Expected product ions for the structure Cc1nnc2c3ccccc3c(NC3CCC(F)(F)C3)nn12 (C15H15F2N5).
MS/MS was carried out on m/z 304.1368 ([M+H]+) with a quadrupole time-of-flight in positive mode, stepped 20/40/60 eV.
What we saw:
|Ion m/z|relative abundance|Annotation|
|---:|---:|---:|
|80.0499|28|C5H6N+|
|85.0453|50|C5H6F+|
|103.0422|80||
|104.0498|62||
|129.0454|65||
|130.0525|63||
|131.0609|112||
|156.0687|36||
|171.0795|37||
|185.0826|47|C10H9N4+|
|200.0937|205|C10H10N5+|
|284.1312|151|C15H15FN5+|
|304.1377|999|C15H16F2N5+|
Collision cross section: 168.7
